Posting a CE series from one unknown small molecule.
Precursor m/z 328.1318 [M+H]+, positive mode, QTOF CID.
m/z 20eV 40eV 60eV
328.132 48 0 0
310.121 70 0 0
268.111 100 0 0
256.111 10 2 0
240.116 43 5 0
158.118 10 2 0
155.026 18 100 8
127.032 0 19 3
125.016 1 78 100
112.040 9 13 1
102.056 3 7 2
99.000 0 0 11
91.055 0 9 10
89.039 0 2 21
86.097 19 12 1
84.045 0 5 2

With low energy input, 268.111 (C14H19ClNO2+) is the prominent product ion; with high energy input, 125.016 (C7H6Cl+) is.
fragments	310.121 C16H21ClNO3+; 268.111 C14H19ClNO2+; 256.111 C13H19ClNO2+; 240.116 C13H19ClNO+; 158.118 C8H16NO2+; 155.026 C8H8ClO+; 127.032 C7H8Cl+; 125.016 C7H6Cl+
formula	C16H22ClNO4
smiles	CC(C)CN(CCC(=O)O)C(=O)COc1cccc(Cl)c1C
